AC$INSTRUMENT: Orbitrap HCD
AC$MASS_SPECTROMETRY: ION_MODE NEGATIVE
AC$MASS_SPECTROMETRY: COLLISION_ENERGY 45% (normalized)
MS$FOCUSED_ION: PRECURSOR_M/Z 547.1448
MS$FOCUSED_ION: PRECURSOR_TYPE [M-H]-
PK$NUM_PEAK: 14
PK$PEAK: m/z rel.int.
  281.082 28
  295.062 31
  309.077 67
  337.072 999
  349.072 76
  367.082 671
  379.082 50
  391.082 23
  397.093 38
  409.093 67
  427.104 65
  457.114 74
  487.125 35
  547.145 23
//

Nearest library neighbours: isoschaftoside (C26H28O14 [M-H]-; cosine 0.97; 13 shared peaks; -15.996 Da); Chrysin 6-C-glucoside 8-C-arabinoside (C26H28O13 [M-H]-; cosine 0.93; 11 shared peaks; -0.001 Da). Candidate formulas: C26H28O13 (-1.7 ppm), C18H34FN4O8PS2 (-3.5 ppm), C22H28Cl2F6N4O (-4.3 ppm); 333 CHNOPSFCl formulas within 5 ppm. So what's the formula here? C26H28O13. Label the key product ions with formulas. 457.114 C23H21O10-; 409.093 C22H17O8-; 367.082 C20H15O7-; 349.072 C20H13O6-; 337.072 C19H13O6-. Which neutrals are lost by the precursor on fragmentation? C6H12O6 (a hexose) to 367.082. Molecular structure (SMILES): O=c1cc(-c2ccccc2)oc2c(C3OC(CO)C(O)C(O)C3O)c(O)c(C3OCC(O)C(O)C3O)c(O)c12. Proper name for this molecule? Chrysin 6-C-arabinoside 8-C-glucoside. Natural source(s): Scutellaria baicalensis.
